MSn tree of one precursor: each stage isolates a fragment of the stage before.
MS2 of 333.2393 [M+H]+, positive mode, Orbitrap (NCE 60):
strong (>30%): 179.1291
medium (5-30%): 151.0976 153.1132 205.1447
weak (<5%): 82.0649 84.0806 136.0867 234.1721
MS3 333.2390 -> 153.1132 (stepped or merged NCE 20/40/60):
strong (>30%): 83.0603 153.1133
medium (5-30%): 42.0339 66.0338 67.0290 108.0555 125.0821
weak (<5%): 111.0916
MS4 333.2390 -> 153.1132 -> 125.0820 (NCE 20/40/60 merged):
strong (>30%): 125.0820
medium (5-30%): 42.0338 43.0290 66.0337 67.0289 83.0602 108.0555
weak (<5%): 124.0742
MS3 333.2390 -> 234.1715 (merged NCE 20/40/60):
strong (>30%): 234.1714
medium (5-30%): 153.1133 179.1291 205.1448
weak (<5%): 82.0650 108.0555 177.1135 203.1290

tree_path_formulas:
C17H29N6O+ -(C10H16N2O)-> C7H13N4+ -(C2H4)-> C5H9N4+
C17H29N6O+ -(C5H9NO)-> C12H20N5+
1. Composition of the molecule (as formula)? C17H28N6O
2. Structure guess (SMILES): CCNc1cc(C)nc(N2CCN(CC(=O)N3CCCC3)CC2)n1
